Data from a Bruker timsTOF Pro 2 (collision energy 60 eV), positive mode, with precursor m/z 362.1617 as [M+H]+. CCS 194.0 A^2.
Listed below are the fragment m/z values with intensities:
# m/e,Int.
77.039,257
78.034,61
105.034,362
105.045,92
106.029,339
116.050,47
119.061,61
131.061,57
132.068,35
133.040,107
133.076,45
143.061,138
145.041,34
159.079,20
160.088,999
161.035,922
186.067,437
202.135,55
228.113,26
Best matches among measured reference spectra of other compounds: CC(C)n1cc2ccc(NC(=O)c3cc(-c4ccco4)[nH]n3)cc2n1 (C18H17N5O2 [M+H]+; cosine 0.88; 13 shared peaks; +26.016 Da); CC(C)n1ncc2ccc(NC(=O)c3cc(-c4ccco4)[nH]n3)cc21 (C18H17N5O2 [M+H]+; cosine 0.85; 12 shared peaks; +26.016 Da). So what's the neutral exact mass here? 361.1539. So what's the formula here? C20H19N5O2. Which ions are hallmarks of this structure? 77.039 = phenyl. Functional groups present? amide; benzene ring; furan; imidazole; pyrazole. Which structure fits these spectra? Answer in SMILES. CCCn1ccnc1-c1cccc(NC(=O)c2cc(-c3ccco3)[nH]n2)c1.
